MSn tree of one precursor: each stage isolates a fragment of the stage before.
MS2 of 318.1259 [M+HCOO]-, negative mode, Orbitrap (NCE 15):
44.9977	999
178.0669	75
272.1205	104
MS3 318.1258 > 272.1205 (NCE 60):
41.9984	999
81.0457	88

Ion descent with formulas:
C16H17FN3O3- -(CH2O2)-> C15H15FN3O-
{"formula": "C15H16FN3O", "smiles": "Cc1[nH]ncc1CNC(=O)C1CC1c1ccc(F)cc1"}
